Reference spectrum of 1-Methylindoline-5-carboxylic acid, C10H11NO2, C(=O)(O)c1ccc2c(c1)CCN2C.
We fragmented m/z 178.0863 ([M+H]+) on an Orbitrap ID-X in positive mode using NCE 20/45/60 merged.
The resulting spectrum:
(178.0861 999) [C10H12NO2+] (163.0627 593) [C9H9NO2+] (118.0649 514) [C8H8N+] (162.0549 227) [C9H8NO2+] (86.0033 211) (144.0443 134) [C9H6NO+] (106.9997 118) (91.0540 75) [C7H7+] (132.0806 52) [C9H10N+] (146.0599 49) [C9H8NO+] (117.0571 32) [C8H7N+]
